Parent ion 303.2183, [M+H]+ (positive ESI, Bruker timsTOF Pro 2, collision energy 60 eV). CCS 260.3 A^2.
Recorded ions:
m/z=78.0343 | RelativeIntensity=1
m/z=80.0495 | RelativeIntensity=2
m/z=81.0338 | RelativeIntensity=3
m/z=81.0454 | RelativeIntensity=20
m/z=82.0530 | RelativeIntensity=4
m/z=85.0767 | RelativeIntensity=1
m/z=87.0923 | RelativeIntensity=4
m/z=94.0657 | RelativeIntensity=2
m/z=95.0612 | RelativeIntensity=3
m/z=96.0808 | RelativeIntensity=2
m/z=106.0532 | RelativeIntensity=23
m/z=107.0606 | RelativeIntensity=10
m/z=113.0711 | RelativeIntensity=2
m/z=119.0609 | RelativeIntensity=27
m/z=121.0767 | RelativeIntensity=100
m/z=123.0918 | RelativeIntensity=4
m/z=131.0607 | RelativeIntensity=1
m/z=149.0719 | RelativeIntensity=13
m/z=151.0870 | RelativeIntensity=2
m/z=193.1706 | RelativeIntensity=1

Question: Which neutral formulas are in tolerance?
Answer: C17H26N4O (+1.2 ppm), C17H34S2 (+2.7 ppm), C12H26F4N4 (+5.5 ppm), C16H30O5 (+5.6 ppm), C10H23FN10 (+6.3 ppm); 9 CHNOPSFCl formulas within 10 ppm
Question: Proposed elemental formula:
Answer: C17H26N4O
Question: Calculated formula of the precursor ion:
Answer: C17H27N4O+
Question: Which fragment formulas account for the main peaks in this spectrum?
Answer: 121.0767 C7H9N2+; 119.0609 C7H7N2+; 106.0532 C6H6N2+
Question: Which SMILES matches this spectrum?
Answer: O=C(C1CCCc2nccn21)N1CCN(C2CCCC2)CC1
